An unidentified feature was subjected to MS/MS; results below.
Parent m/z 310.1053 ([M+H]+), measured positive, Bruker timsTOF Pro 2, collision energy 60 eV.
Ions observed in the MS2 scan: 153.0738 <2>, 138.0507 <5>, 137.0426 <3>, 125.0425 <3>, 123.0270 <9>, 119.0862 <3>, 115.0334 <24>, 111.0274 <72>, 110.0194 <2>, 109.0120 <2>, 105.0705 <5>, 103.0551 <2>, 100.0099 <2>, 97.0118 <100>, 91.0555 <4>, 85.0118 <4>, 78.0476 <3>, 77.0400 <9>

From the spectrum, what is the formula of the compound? C14H19N3OS2
Candidate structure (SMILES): CCc1nnsc1C(=O)NC(c1cccs1)C(C)(C)C
